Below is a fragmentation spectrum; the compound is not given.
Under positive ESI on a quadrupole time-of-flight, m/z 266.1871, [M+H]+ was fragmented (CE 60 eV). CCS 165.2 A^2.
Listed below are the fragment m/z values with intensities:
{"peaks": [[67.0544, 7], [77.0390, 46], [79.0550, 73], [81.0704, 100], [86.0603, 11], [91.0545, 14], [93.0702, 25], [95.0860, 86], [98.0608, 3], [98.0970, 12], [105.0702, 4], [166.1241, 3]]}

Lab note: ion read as [M+H]+, so M = 266.1871 - 1.0073 = 265.1798 Da.
Candidates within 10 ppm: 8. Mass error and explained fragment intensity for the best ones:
C7H23N9S +0.4 ppm, 57%
C14H23N3O2 +3.0 ppm, 100%
C9H24ClN7 +6.2 ppm, 6%
C7H20FN9O +8.8 ppm, 59%
Of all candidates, C14H23N3O2 explains the product ions best (+3.0 ppm, RDBE 5).
Sub-formulas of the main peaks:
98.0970 C6H12N+, loss of C8H12N2O2
95.0860 C7H11+, loss of C7H13N3O2
93.0702 C7H9+, loss of C7H15N3O2
91.0545 C7H7+, loss of C7H17N3O2
86.0603 C4H8NO+, loss of C10H16N2O
81.0704 C6H9+, loss of C8H15N3O2
79.0550 C6H7+, loss of C8H17N3O2
77.0390 C6H5+, loss of C8H19N3O2
67.0544 C5H7+, loss of C9H17N3O2
Product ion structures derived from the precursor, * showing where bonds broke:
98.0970 *C1CCCCC1N
95.0860 *CC1CCCCC1*
93.0702 *CC1CCCCC1*
81.0704 *C1CCCCC1*
Pretty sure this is Cc1noc(C)c1N(C)C(=O)CC1CCCCC1N - formula checks out as C14H23N3O2.
